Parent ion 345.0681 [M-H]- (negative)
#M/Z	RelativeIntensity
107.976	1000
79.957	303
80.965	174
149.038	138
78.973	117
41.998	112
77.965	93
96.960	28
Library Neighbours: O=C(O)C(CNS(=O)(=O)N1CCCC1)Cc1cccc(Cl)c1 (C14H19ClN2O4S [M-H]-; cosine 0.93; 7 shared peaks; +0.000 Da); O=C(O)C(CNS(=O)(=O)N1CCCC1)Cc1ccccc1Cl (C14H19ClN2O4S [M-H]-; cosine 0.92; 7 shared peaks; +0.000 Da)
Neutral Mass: 346.0754
Candidate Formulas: C14H19ClN2O4S (-0.1 ppm), C13H19N2O5PS (+0.4 ppm), C11H17ClF2N2O6 (+3.1 ppm), C17H12F2N2O4 (-3.3 ppm), C15H20ClFN2S2 (+3.8 ppm); 58 CHNOPSFCl formulas within 5 ppm
Formula: C14H19ClN2O4S
Fragments: 149.038 C4H9N2O2S-, 79.957 O3S-, 78.973 HNO2S-
Smiles: O=C(O)C(CNS(=O)(=O)N1CCCC1)Cc1ccc(Cl)cc1
Instrument: Orbitrap ID-X
Collision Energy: 60% (normalized)
